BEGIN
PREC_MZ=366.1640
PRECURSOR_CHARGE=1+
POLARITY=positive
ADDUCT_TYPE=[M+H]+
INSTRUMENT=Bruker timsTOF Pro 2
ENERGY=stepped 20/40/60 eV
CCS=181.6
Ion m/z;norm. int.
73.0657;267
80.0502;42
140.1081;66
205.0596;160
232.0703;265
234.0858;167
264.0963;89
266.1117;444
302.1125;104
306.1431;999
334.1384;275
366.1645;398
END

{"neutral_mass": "365.1562", "fragments": "334.1384 C14H19F3N3O3+; 306.1431 C13H19F3N3O2+; 266.1117 C10H15F3N3O2+; 232.0703 C9H9F3N3O+; 73.0657 C4H9O+", "neutral_losses": "CH4O (methanol) to 334.1384", "formula": "C15H22F3N3O4", "smiles": "COC(C)(C)C(=O)N1CCC(OC)(c2nc(CC(F)(F)F)no2)CC1"}
